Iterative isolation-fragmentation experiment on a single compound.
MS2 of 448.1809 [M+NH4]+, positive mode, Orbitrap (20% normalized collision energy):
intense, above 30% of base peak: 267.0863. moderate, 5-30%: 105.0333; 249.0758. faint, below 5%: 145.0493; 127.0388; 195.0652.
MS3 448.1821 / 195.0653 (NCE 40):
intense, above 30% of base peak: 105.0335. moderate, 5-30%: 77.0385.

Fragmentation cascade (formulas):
C19H30NO11+, minus C9H19NO7 gives C10H11O4+
formula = C19H26O11
class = Carbohydrates and carbohydrate conjugates
smiles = C1(OC2OC(COC(=O)c3ccccc3)C(O)C(O)C2O)COC(CO)C(O)C1O
